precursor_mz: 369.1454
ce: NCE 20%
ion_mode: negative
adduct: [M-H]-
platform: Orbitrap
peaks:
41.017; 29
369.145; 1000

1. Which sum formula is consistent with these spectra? C20H22N2O5
